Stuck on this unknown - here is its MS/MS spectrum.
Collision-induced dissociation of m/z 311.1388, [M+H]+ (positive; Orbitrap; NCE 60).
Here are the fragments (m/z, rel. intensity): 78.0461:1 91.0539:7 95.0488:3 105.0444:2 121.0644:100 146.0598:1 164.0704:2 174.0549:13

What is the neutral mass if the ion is [M+H]+? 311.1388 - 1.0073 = 310.1315 Da.
Formula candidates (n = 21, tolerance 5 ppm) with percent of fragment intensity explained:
C18H18N2O3 -0.7 ppm, 100%
C13H19ClN6O +2.1 ppm, 100%
C12H19N6O2P +2.6 ppm, 100%
C11H15FN8O2 +4.3 ppm, 100%
C15H19FN2O4 -4.4 ppm, 100%
Rather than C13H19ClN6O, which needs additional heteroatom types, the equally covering C18H18N2O3 is selected (-0.7 ppm, RDBE 11).
Interpreting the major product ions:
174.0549 C10H8NO2+, loss of C8H11NO
121.0644 C8H9O+, loss of C10H10N2O2; methoxybenzyl
95.0488 C6H7O+, loss of C12H12N2O2
91.0539 C7H7+, loss of C11H12N2O3; benzyl/tropylium
Fragment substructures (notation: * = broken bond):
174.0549 *C(=O)c1ccc2c(c1)CC(=O)N2C
121.0644 *Cc1ccc(OC)cc1
95.0488 *Oc1ccc(*)cc1
91.0539 *Cc1ccc(*)cc1
Top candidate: N-[(4-METHOXYPHENYL)METHYL]-1-METHYL-2-OXO-2,3-DIHYDRO-1H-INDOLE-5-CARBOXAMIDE, C18H18N2O3, SMILES COc1ccc(CNC(=O)c2ccc3c(c2)CC(=O)N3C)cc1
